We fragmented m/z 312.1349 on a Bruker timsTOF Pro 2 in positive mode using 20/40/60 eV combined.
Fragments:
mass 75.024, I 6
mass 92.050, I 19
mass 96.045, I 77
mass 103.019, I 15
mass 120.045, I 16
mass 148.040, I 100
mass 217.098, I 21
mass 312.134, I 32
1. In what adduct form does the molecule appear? [M+H]+
2. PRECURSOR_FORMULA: C17H18N3O3+
3. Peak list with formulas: 217.098 C12H13N2O2+; 148.040 C8H6NO2+; 120.045 C7H6NO+; 96.045 C5H6NO+; 92.050 C6H6N+
4. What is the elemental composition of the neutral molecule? C17H17N3O3
5. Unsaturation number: 11
6. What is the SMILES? NC(=O)c1cccc(C(=O)N2CCC(Oc3ccncc3)C2)c1
